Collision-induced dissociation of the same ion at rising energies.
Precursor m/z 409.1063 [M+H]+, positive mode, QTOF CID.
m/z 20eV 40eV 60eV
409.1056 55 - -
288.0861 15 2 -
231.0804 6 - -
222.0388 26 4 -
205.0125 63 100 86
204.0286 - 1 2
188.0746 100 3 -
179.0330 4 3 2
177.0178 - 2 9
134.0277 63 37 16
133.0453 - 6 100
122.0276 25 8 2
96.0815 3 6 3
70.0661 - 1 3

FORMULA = C19H21FN2O3S2
SMILES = O=C(NC(CN1CCCS1(=O)=O)C1CC1)c1ccc(-c2ccccc2F)s1
